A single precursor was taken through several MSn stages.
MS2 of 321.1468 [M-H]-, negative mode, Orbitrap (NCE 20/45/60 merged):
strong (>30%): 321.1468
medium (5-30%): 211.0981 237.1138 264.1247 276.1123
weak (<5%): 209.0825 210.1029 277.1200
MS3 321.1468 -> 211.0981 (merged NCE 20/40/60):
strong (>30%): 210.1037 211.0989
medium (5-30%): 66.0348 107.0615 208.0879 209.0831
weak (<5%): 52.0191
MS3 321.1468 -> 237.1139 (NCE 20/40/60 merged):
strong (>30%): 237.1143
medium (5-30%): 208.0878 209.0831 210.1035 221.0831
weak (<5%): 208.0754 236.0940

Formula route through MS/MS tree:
C17H17N6O- -(C5H6N2O)-> C12H11N4-
So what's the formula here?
C17H18N6O
Which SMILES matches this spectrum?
OCCn1cc(Nc2nc(-c3cccnc3)nc3c2CCC3)cn1
